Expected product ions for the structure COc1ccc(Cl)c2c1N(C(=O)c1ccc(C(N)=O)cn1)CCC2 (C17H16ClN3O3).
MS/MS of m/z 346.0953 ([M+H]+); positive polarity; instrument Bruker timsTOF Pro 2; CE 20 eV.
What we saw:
Peak m/z, RelativeIntensity, ion
121.040, 26, C6H5N2O+
139.051, 3, 
149.035, 36, C7H5N2O2+
167.047, 3, 
196.053, 5, C10H11ClNO+
197.060, 9, 
310.119, 69, C17H16N3O3+
346.096, 100, C17H17ClN3O3+
